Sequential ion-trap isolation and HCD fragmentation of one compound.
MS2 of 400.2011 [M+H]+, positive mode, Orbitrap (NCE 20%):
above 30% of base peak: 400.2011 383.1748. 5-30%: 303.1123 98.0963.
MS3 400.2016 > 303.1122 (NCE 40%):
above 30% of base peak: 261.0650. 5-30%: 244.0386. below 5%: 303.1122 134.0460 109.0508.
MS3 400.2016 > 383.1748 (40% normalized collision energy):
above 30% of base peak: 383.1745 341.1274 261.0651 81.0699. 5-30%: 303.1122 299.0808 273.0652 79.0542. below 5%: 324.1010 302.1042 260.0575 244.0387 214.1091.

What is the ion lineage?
C20H27ClN7+ -(C6H11N)-> C14H16ClN6+
C20H27ClN7+ -(H3N)-> C20H24ClN6+
1. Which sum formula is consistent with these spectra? C20H26ClN7
2. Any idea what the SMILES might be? c1(Cl)cccc(Nc2nc(NC3CCCCC3N)nc3c2ncn3C(C)C)c1
